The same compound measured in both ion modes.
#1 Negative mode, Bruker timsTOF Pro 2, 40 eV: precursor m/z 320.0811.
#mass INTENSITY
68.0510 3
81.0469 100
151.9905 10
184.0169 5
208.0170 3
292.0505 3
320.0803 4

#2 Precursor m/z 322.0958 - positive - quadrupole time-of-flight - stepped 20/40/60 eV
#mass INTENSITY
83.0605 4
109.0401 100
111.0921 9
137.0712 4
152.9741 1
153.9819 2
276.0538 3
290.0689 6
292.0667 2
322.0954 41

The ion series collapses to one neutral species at 321.0884 from 320.0811 as [M-H]-, 321.0885 from 322.0958 as [M+H]+.
1. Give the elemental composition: C15H16ClN3O3
2. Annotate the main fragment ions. from the [M-H]- precursor, 292.0505 C13H11ClN3O3-; 184.0169 C8H7ClNO2-; 151.9905 C7H3ClNO-; 81.0469 C4H5N2-
3. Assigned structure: CCn1nc(C)cc1C(=O)Nc1cc(Cl)cc(C(=O)OC)c1
